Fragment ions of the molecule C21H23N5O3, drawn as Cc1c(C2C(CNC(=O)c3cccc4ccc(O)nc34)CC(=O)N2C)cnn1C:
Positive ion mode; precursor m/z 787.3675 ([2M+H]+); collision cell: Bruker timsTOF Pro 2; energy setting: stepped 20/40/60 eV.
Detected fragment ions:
**MAJOR (over 30%)** 110.060 206.129 394.188
**MODERATE (5 to 30%)** 172.039 194.129 298.119
**MINOR (up to 5%)** 175.087 201.067
Collision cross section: 273.6
